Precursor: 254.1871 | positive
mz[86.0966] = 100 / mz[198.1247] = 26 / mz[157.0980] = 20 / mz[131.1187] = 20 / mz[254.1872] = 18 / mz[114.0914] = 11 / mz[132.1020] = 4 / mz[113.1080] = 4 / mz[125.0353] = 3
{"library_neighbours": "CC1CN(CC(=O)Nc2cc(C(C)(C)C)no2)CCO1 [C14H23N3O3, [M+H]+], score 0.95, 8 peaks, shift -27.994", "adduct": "[M+H]+", "candidate_formulas": "C10H24FN3O3 (-1.4 ppm), C13H23N3O2 (+3.1 ppm), C8H24ClN7 (+6.5 ppm)", "formula": "C13H23N3O2", "groups": "amide, tertiary amine", "smiles": "CCN(CC)CC(=O)Nc1cc(C(C)(C)C)no1", "instrument": "Bruker timsTOF Pro 2", "collision_energy": "20 eV", "ccs": "167.5"}
